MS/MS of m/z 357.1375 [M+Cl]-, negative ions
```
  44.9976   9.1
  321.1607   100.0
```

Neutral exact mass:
322.1681
What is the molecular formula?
C20H22N2O2
Peak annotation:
321.1607 C20H21N2O2-
Unsaturation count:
11
Tentative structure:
Cc1cccc(C)c1NC(=O)C1CC(=O)N(Cc2ccccc2)C1
Which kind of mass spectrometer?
Orbitrap ID-X
Energy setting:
NCE 20%
